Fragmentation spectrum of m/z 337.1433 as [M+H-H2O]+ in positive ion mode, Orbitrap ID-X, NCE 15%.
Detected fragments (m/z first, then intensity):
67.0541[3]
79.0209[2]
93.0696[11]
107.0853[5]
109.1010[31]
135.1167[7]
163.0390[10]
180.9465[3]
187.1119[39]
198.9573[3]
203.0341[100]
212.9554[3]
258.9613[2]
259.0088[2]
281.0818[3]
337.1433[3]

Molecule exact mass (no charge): 354.1467. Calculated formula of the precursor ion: C21H21O4+. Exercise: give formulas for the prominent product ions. 203.0341 C11H7O4+; 109.1010 C8H13+; 93.0696 C7H9+. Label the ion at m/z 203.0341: C11H7O4+. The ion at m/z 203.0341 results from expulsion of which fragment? C10H14. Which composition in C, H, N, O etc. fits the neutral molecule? C21H22O5. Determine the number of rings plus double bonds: 11. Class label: Prenol lipids / Terpene lactones. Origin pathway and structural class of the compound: Shikimates and Phenylpropanoids / Coumarins / Furocoumarins. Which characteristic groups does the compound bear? alcohol, benzene ring, furan. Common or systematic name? Notopterol. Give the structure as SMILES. CC(C)=CC(O)CC(C)=CCOc1c2ccoc2cc2oc(=O)ccc12.
